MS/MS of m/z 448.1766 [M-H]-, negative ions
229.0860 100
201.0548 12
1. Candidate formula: C26H27NO6
2. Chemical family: Organic acids and derivatives > Carboxylic acids and derivatives > Amino acids, peptides, and analogues
3. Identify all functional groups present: carboxylic acid; amide; benzene ring
4. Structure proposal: C(Cc1ccccc1)(NC(=O)C(C)Oc1ccc2c3c(c(=O)oc2c1C)CCCC3)C(=O)O
5. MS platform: Orbitrap ID-X
6. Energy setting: 60% (normalized)
